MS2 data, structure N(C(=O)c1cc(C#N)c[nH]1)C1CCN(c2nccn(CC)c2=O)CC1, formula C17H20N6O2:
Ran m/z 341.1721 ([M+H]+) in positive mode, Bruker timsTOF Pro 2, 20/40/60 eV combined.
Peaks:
strong:
152.0823, 206.1294, 341.1729
medium:
97.0400, 124.0509, 150.0665, 178.0981, 223.1555
weak:
69.0451, 112.0513, 125.0710, 140.0821, 161.0715, 162.0675, 164.0822, 249.1356
CCS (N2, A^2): 189.3
